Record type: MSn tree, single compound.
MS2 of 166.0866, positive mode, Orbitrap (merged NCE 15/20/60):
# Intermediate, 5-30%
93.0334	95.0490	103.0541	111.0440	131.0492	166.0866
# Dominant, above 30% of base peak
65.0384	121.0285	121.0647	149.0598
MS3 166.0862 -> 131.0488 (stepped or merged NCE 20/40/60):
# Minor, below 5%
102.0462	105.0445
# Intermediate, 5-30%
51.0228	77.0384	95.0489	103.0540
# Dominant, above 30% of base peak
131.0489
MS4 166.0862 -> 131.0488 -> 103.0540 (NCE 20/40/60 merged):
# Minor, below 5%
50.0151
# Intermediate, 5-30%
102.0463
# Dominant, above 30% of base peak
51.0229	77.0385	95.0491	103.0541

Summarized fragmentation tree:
C9H12NO2+ -(H5NO)-> C9H7O+ -(CO)-> C8H7+
Q: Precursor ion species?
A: [M+H]+
Q: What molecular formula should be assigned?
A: C9H11NO2
Q: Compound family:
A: Benzenoids > Benzene and substituted derivatives > Benzoic acids and derivatives
Q: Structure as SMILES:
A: CCOc1ccccc1C(N)=O
Q: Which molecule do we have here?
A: 2-ETHOXYBENZAMIDE
